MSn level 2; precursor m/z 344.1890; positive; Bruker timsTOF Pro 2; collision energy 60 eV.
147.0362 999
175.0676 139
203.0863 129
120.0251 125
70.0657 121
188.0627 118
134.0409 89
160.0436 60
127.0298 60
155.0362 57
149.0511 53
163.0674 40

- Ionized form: [M+H]+
- Elemental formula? C18H22FN5O
- Can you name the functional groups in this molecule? tertiary amine, aniline nitrogen, nitrile, benzene ring, piperazine, aryl fluoride
- Can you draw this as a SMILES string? CC(C)Cc1nc(CN2CCN(c3ccc(C#N)cc3F)CC2)no1
